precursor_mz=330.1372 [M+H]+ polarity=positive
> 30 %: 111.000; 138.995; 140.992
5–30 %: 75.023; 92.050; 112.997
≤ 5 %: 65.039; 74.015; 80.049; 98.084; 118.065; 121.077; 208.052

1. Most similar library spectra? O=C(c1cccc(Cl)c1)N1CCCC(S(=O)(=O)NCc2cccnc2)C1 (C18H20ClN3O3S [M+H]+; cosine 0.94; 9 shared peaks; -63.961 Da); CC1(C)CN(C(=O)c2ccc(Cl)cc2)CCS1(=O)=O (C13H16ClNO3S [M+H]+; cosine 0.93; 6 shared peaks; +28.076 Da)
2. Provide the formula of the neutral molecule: C18H20ClN3O
3. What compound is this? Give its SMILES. O=C(c1ccc(Cl)cc1)N1CCCN(Cc2ccccn2)CC1
4. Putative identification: 1-(4-chlorobenzoyl)-4-[(pyridin-2-yl)methyl]-1,4-diazepane
5. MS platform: Bruker timsTOF Pro 2
6. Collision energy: 60 eV
7. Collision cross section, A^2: 176.5
